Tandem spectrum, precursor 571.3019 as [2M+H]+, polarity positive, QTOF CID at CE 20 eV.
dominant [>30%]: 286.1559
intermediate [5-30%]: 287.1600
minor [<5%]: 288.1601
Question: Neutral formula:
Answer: C16H19N3O2
Question: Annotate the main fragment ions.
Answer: 286.1559 C16H20N3O2+
